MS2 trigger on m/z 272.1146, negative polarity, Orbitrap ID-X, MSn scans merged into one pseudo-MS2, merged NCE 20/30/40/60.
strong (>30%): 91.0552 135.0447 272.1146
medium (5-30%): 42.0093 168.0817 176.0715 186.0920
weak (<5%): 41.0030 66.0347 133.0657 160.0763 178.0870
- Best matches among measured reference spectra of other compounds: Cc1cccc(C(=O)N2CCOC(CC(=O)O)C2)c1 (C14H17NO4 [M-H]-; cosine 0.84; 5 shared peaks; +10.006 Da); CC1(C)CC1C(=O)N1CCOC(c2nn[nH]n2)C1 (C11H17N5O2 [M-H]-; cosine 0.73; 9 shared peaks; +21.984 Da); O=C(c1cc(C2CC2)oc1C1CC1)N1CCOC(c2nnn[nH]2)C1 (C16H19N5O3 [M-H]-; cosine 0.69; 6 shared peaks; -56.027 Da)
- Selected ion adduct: [M-H]-
- Proposed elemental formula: C13H15N5O2
- Fragment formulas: 186.0920 C12H12NO-, 178.0870 C10H12NO2-, 176.0715 C10H10NO2-, 168.0817 C12H10N-, 91.0552 C7H7-
- What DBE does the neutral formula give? 9
- SMILES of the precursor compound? Cc1ccc(C(=O)N2CCOC(c3nn[nH]n3)C2)cc1
